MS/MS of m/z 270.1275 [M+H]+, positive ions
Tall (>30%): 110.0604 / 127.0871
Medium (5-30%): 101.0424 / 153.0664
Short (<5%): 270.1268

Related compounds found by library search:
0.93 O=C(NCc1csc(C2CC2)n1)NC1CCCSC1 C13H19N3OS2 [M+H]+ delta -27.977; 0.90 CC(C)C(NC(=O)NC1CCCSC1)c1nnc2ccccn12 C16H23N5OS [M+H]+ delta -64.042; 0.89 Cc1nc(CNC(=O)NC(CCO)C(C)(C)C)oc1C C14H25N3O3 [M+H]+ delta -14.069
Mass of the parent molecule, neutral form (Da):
269.1198
Give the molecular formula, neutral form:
C12H19N3O2S
Which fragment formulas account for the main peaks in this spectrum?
153.0664 C7H9N2O2+; 127.0871 C6H11N2O+; 110.0604 C6H8NO+; 101.0424 C5H9S+
What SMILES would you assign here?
Cc1nc(CNC(=O)NCC2CCCS2)oc1C
Which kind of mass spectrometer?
Bruker timsTOF Pro 2
Energy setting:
20 eV
CCS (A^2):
163.3
